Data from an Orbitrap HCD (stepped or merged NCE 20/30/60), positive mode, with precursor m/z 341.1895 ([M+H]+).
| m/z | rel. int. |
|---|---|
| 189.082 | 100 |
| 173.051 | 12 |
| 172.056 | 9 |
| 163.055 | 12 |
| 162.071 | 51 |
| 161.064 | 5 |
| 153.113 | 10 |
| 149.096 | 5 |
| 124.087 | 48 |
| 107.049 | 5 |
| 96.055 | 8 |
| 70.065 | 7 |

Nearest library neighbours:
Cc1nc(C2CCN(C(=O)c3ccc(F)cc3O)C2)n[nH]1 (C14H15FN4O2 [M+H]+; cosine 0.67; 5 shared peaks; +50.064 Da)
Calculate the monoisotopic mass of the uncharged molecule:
340.1812
Which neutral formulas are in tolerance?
C15H22F2N6O (-0.3 ppm), C17H25F5O (-1.0 ppm), C18H21FN6 (+3.1 ppm), C22H25FO2 (-4.8 ppm), C16H33ClO3S (-4.9 ppm); 20 CHNOPSFCl formulas within 5 ppm
Formula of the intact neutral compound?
C18H21FN6
Q: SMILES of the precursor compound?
CCn1nc(C)c(CN2CCc3[nH]cnc3C2c2ccc(F)cc2)n1
